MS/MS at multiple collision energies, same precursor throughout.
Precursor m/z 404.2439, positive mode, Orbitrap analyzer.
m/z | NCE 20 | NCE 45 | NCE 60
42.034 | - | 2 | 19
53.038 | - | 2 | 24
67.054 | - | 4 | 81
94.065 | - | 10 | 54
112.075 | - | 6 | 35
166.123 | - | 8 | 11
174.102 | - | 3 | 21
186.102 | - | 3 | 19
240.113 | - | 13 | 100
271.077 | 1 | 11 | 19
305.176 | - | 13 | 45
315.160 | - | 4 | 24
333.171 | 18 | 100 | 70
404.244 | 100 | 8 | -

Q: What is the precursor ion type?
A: [M+H]+
Q: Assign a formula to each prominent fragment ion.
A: 333.171 C20H21N4O+; 315.160 C20H19N4+; 305.176 C19H21N4+; 186.102 C11H12N3+; 166.123 C10H16NO+; 112.075 C6H10NO+; 94.065 C6H8N+; 67.054 C5H7+
Q: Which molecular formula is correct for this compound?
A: C24H29N5O
Q: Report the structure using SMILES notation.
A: Cc1ccc(-c2cc3c(N4CCCC(C(=O)NCC5CC5)C4)nccn3n2)c(C)c1
